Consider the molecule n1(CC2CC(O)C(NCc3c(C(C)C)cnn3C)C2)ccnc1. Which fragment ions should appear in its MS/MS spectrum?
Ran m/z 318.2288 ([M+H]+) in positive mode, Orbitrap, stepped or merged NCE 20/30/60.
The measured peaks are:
55.0540 (15), 56.0492 (2), 69.0444 (11), 83.0600 (7), 95.0601 (27), 97.0757 (6), 109.0757 (11), 137.1070 (100), 194.1286 (3), 250.1915 (7), 318.2289 (60)
